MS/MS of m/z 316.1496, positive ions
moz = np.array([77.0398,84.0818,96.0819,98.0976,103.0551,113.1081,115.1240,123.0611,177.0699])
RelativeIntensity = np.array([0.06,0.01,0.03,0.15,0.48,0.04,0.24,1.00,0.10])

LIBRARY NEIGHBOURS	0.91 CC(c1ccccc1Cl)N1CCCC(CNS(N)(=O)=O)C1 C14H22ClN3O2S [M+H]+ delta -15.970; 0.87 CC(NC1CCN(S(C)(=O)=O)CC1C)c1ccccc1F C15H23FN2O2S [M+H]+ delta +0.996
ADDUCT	[M+H]+
CANDIDATE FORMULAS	C14H22FN3O2S (+2.1 ppm), C12H27FNO3PS (-3.2 ppm), C15H23FNO3P (+7.5 ppm), C12H26ClNO6 (-8.1 ppm), C11H26FN3O2S2 (-8.6 ppm); 34 CHNOPSFCl formulas within 10 ppm
FORMULA	C14H22FN3O2S
SMILES	CC(c1ccccc1F)N1CCCC(CNS(N)(=O)=O)C1
INSTRUMENT	Bruker timsTOF Pro 2
COLLISION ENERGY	40 eV
CCS	168.8
